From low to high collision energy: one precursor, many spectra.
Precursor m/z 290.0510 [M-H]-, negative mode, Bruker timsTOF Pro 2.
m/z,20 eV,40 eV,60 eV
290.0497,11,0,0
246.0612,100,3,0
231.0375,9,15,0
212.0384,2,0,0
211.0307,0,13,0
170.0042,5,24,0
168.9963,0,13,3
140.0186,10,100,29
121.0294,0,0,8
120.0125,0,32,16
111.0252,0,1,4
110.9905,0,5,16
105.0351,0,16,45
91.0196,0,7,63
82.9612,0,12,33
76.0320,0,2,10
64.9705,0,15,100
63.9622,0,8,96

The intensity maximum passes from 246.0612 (C10H13FNO3S-) at low energy to 64.9705 (HO2S-) at high energy.
1. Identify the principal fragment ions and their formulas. 246.0612 C10H13FNO3S-, 231.0375 C9H10FNO3S-, 211.0307 C9H9NO3S-, 168.9963 C7H5O3S-, 140.0186 C3H7FNO2S-, 120.0125 C3H6NO2S-, 105.0351 C7H5O-, 76.0320 C6H4-
2. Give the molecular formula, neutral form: C11H14FNO5S
3. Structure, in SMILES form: COc1cc(C(=O)O)ccc1S(=O)(=O)N(C)CCF
